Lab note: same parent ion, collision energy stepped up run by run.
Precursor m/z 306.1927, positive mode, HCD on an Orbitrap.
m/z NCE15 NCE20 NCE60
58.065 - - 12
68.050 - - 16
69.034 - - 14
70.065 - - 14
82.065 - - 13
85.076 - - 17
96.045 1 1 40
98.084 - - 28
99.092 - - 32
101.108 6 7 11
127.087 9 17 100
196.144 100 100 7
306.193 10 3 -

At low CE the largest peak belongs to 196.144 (C10H18N3O+); by high CE, 127.087 (C6H11N2O+) is largest.
1. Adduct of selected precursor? [M+H]+
2. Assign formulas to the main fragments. 196.144 C10H18N3O+; 127.087 C6H11N2O+; 101.108 C5H13N2+; 99.092 C5H11N2+; 98.084 C5H10N2+; 96.045 C5H6NO+; 85.076 C4H9N2+; 82.065 C5H8N+
3. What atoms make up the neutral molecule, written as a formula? C15H23N5O2
4. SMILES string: Cc1ccc(OC2CCN(C(=O)N3CCN(C)CC3)C2)nn1
